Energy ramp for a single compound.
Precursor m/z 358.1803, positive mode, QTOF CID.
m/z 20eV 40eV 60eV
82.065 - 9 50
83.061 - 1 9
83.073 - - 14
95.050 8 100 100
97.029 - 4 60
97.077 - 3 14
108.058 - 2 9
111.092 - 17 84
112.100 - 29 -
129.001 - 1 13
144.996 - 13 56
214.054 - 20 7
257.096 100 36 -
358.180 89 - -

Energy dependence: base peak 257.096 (C11H17N2O3S+) at low CE -> 95.050 (C6H7O+) at high CE.
1. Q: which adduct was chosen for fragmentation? [M+H]+
2. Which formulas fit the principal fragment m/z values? 257.096 C11H17N2O3S+; 214.054 C9H12NO3S+; 144.996 C5H5O3S+; 129.001 C5H5O2S+; 112.100 C6H12N2+; 111.092 C6H11N2+; 97.077 C5H9N2+; 95.050 C6H7O+
3. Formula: C16H27N3O4S
4. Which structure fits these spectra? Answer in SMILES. CCN(CC)C(=O)CN1CCCN(S(=O)(=O)c2ccc(C)o2)CC1
5. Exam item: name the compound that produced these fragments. N,N-diethyl-2-{4-[(5-methylfuran-2-yl)sulfonyl]-1,4-diazepan-1-yl}acetamide
